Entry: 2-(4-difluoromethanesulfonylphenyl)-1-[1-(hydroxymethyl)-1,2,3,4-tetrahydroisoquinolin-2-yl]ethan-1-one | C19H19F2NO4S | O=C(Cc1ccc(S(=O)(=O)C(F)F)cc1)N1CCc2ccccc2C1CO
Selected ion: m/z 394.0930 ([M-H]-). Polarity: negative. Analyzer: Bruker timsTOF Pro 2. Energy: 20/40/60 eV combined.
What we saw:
364.083 100.0 C18H16F2NO3S-, 344.097 9.6 C18H18NO4S-, 313.079 12.5, 270.060 18.8 C12H13FNO3S-, 249.117 14.3, 222.093 9.9, 205.014 19.3 C8H7F2O2S-, 154.009 28.0
CCS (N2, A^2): 194.7
